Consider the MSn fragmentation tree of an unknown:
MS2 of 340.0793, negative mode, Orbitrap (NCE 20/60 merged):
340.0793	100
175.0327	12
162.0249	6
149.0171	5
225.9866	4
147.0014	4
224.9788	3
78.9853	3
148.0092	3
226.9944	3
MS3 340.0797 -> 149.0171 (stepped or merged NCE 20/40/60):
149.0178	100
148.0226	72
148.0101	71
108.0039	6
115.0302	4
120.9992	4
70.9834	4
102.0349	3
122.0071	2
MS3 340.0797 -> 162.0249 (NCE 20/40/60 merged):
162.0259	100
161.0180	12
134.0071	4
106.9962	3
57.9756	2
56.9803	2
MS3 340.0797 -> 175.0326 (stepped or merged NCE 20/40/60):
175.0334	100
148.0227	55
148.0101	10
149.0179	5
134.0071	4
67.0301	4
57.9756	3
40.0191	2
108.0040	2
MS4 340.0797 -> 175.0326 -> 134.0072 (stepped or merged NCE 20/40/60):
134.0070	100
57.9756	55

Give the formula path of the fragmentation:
C14H18N3O3S2- -(C7H13NO3S)-> C7H5N2S-
C14H18N3O3S2- -(C6H12NO3S)-> C8H6N2S-
C14H18N3O3S2- -(C5H11NO3S)-> C9H7N2S- -(C2H3N)-> C7H4NS-
Question: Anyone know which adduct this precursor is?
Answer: [M-H]-
Question: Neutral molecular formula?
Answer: C14H19N3O3S2
Question: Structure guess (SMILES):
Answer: CS(=O)(=O)c1cccc2sc(NCCN3CCOCC3)nc12
